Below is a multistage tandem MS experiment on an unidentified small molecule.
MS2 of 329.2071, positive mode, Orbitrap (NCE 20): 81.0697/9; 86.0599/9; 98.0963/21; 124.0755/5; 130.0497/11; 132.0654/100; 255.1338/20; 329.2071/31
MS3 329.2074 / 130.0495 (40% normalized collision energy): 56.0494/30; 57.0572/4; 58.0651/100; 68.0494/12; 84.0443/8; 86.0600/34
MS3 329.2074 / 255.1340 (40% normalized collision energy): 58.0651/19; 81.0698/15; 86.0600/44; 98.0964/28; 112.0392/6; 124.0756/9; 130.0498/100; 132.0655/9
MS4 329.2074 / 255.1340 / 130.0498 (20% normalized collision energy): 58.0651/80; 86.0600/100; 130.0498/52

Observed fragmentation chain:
C16H29N2O5+, minus C11H21NO2 gives C5H8NO3+
C16H29N2O5+, minus C4H10O gives C12H19N2O4+, minus C7H11NO gives C5H8NO3+
- Which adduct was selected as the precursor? [M+H]+
- Chemical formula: C16H28N2O5
- Molecular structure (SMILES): CCCCOC1CC(NC(=O)N2CCOC(C(=O)O)C2)C1(C)C
